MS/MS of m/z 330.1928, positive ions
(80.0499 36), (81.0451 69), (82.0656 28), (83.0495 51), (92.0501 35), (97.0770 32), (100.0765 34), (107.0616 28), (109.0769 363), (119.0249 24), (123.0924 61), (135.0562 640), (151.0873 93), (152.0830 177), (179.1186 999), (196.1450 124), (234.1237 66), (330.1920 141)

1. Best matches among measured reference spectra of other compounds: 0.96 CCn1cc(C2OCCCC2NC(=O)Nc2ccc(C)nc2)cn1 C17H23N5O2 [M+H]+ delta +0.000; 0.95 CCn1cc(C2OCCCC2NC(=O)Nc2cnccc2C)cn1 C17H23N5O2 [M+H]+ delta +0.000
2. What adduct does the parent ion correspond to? [M+H]+
3. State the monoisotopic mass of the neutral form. 329.1852
4. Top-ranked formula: C17H23N5O2
5. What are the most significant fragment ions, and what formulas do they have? 196.1450 C10H18N3O+, 179.1186 C10H15N2O+, 152.0830 C7H10N3O+, 135.0562 C7H7N2O+, 109.0769 C6H9N2+
6. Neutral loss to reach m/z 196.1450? C7H6N2O
7. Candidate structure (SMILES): CCn1cc(C2OCCCC2NC(=O)Nc2cncc(C)c2)cn1
8. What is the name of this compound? 3-[(2R,3S)-2-(1-ethyl-1H-pyrazol-4-yl)oxan-3-yl]-1-(5-methylpyridin-3-yl)urea
9. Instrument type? Bruker timsTOF Pro 2
10. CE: 20/40/60 eV combined
11. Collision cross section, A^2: 179.2
